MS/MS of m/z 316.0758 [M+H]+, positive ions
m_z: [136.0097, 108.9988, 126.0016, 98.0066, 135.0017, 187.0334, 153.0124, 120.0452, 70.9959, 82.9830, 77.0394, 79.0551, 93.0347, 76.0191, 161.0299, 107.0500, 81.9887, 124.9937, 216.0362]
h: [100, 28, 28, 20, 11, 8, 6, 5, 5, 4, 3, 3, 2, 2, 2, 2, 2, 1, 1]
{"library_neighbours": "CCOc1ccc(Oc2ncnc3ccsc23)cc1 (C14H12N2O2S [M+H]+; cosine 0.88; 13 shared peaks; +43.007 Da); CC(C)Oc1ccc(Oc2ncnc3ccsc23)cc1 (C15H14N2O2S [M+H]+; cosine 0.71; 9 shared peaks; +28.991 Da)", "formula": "C15H13N3O3S", "fragments": "153.0124 C6H5N2OS+, 136.0097 C6H4N2S+, 135.0017 C6H3N2S+", "smiles": "CNC(=O)COc1ccc(Oc2ncnc3ccsc23)cc1", "instrument": "Bruker timsTOF Pro 2", "collision_energy": "60 eV", "ccs": "176.9"}
